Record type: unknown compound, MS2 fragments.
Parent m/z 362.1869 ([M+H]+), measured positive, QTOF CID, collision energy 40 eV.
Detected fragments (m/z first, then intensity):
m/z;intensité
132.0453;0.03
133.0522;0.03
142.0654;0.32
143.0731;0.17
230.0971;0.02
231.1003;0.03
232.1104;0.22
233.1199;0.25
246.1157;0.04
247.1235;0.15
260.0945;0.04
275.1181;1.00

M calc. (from [M+H]+): 362.1869 - 1.0073 = 361.1796 Da
Mass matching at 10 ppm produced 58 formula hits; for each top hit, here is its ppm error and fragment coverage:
C22H23N3O2 +1.7 ppm, 91%
C17H24ClN7 +4.0 ppm, 69%
C9H28ClN9O2S +5.8 ppm, 82%
C15H20FN9O +5.9 ppm, 91%
Equal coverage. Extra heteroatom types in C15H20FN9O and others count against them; C22H23N3O2 stands (+1.7 ppm, RDBE 13).
Fragment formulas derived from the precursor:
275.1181 C18H15N2O+, loss of morpholine (C4H9NO)
260.0945 C17H12N2O+, loss of C5H12NO
247.1235 C17H15N2+, loss of C5H9NO2
246.1157 C17H14N2+, loss of C5H10NO2
232.1104 C17H14N+, loss of C5H10N2O2
143.0731 C10H9N+, loss of C12H15N2O2
142.0654 C10H8N+, loss of C12H16N2O2
Candidate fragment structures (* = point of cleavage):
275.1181 *C(=O)c1ccc(C)c(NCc2cnc3ccccc3c2)c1
260.0945 *C(=O)c1ccc(*)c(NCc2cnc3ccccc3c2)c1
247.1235 *c1ccc(C)c(NCc2cnc3ccccc3c2)c1
246.1157 *c1ccc(C)c(NCc2cnc3ccccc3c2)c1
Match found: C22H23N3O2 / Cc1ccc(C(=O)N2CCOCC2)cc1NCc1cnc2ccccc2c1
